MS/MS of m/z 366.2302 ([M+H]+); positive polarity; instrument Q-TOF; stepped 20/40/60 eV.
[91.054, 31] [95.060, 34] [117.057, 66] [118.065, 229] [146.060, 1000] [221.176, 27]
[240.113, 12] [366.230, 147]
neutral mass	365.2216
candidate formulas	C13H29ClFN9 (+2.9 ppm), C21H27N5O (+3.7 ppm), C16H33FN3O3P (-3.9 ppm), C15H29F6N3 (-10.0 ppm); 24 CHNOPSFCl formulas within 10 ppm
formula	C21H27N5O
smiles	Cn1ccnc1CN(C(=O)c1ccc2c(c1)CCN2)C1CC12CCNCC2
